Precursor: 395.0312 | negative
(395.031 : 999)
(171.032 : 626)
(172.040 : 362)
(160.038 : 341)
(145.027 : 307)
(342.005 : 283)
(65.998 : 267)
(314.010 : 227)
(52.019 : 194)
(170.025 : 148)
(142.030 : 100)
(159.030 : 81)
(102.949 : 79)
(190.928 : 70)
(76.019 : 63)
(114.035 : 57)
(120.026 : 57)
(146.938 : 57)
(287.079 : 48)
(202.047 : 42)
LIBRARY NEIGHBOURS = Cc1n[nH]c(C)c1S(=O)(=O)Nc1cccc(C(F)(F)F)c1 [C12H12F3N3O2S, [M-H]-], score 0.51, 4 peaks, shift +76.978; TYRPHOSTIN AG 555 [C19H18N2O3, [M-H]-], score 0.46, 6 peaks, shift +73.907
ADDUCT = [M-H]-
NEUTRAL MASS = 396.0392
FORMULA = C17H11F3N2O4S
SMILES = c1(NS(=O)(=O)c2ccc3c(c2)-c2oncc2CO3)cccc(C(F)(F)F)c1
INSTRUMENT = Orbitrap ID-X, MSn scans merged into one pseudo-MS2
COLLISION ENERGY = merged NCE 20/40/45/60
